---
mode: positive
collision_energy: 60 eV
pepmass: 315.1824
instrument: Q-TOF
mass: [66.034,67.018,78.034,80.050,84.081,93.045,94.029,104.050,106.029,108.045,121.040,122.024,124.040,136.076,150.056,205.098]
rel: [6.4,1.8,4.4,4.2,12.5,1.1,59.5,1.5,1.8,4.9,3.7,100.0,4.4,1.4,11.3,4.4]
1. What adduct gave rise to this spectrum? [M+H]+
2. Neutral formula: C17H22N4O2
3. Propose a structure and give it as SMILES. CCOc1ncccc1C(=O)N1CCCC1Cn1cc(C)cn1
